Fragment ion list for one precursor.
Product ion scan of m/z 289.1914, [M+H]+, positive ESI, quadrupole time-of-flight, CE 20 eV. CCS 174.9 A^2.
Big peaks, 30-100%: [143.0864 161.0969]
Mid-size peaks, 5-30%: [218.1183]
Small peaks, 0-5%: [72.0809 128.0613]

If [M+H]+ is correct, the neutral compound is 289.1914 - 1.0073 = 288.1841 Da.
A 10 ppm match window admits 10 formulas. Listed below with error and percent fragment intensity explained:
C10H24N8S -1.2 ppm, 10%
C17H24N2O2 +1.2 ppm, 99%
C7H22F2N8O2 +2.6 ppm, 53%
C12H25ClN6 +4.2 ppm, 55%
C10H21FN8O +6.6 ppm, 91%
Top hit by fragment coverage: C17H24N2O2 [+1.2 ppm, RDBE 7]
Fragments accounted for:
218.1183 C13H16NO2+, loss of C4H9N
161.0969 C11H13O+, loss of C6H12N2O
143.0864 C11H11+, loss of C6H14N2O2
72.0809 C4H10N+, loss of C13H15NO2
So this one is N-(cyclopropylmethyl)-2-{[2-(2-methylpropyl)phenyl]formamido}acetamide, C17H24N2O2, with SMILES CC(C)Cc1ccccc1C(=O)NCC(=O)NCC1CC1.
